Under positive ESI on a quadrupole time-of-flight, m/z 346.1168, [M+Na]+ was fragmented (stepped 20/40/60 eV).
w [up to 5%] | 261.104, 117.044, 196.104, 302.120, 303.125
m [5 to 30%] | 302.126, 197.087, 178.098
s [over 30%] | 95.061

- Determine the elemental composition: C18H17N3O3
- Suggested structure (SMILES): c1(C(=O)OCc2cncn2C)nc(-c2ccccc2)oc1C1CC1
- Title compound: (1-methyl-1H-imidazol-5-yl)methyl 5-cyclopropyl-2-phenyl-1,3-oxazole-4-carboxylate
